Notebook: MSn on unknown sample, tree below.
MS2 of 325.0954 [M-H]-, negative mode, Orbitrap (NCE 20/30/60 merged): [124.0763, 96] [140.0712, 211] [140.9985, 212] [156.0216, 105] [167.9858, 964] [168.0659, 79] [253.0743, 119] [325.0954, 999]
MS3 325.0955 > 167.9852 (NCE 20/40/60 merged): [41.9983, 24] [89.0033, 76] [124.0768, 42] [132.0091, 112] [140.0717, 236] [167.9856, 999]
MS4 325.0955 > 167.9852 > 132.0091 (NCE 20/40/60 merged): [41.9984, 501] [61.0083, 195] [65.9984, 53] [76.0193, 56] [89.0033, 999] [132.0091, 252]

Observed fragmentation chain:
C15H18ClN2O4- -(C8H15NO2)-> C7H3ClNO2- -(ClH)-> C7H2NO2-
So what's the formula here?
C15H19ClN2O4
SMILES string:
COc1ccc(NC(=O)CN2CCCC2(C)C(=O)O)cc1Cl
